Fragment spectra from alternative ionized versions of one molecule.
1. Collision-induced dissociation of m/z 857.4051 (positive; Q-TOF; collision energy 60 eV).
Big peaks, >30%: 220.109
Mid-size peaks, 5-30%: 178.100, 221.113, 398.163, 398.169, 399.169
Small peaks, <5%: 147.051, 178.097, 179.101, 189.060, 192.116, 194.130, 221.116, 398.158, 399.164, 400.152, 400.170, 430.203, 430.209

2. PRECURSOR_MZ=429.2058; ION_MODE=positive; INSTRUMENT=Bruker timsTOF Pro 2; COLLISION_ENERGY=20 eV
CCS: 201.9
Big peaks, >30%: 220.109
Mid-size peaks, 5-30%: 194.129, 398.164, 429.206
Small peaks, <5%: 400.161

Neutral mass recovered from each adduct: 428.1989 from 857.4051 as [2M+H]+; 428.1985 from 429.2058 as [M+H]+.
formula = C23H29ClN4O2
fragments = from the [2M+H]+ precursor, 398.163 C22H25ClN3O2+, 178.097 C9H12N3O+
smiles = Clc1cccc(C2(CNC(=O)C3CCC(=O)N(C)C3c3cnn(C)c3)CCCC2)c1
name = N-{[1-(3-chlorophenyl)cyclopentyl]methyl}-1-methyl-2-(1-methyl-1H-pyrazol-4-yl)-6-oxopiperidine-3-carboxamide
